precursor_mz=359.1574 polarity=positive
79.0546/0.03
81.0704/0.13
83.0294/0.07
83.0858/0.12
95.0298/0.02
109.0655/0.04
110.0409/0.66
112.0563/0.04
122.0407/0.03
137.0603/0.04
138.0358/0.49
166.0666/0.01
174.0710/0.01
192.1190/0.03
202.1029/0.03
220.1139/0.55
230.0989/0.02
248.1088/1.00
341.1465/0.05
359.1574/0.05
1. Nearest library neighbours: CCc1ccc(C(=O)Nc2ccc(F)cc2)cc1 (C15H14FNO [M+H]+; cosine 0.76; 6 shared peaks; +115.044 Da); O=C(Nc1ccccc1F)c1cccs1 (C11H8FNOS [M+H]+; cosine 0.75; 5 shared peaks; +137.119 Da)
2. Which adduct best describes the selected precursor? [M+H]+
3. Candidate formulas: C20H20F2N2O2 (+2.3 ppm), C15H29ClFO4P (+7.0 ppm), C17H24F2N2O2S (-7.1 ppm); 74 CHNOPSFCl formulas within 10 ppm
4. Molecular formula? C20H20F2N2O2
5. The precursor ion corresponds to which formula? C20H21F2N2O2+
6. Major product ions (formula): 248.1088 C14H15FNO2+; 83.0858 C6H11+; 81.0704 C6H9+
7. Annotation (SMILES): c1cc(NC(=O)C2CCC(C(=O)Nc3ccc(F)cc3)CC2)ccc1F
8. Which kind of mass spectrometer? Bruker timsTOF Pro 2
9. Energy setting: 20/40/60 eV combined
10. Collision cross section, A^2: 190.1
